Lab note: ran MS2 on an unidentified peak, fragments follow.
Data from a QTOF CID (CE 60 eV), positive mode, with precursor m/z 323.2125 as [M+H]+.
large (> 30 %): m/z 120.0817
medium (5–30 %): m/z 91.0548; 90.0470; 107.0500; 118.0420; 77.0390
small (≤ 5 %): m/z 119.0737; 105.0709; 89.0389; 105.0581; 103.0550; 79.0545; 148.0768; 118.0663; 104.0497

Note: [M+H]+ assumed; M = 323.2125 - 1.0073 = 322.2052 Da.
17 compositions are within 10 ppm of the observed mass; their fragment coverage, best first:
C18H27FN2O2 -1.3 ppm, 100%
C21H26N2O +2.2 ppm, 100%
C18H30N2OS -8.3 ppm, 100%
C14H23FN8 +7.0 ppm, 91%
Candidate C21H26N2O preferred (+2.2 ppm, RDBE 10); candidates such as C18H27FN2O2 achieve the same coverage only with more heteroatom kinds.
Product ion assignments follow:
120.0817 C8H10N+, loss of C13H17NO
119.0737 C8H9N+, loss of C13H18NO
118.0420 C8H6O+, loss of C13H21N2
107.0500 C7H7O+, loss of C14H20N2
91.0548 C7H7+, loss of C14H20N2O; benzyl/tropylium
90.0470 C7H6+, loss of C14H21N2O
77.0390 C6H5+, loss of C15H22N2O; phenyl
The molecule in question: N-methyl-4-[(4-phenylazepan-1-yl)methyl]benzamide (C21H26N2O), SMILES CNC(=O)c1ccc(CN2CCCC(c3ccccc3)CC2)cc1.
The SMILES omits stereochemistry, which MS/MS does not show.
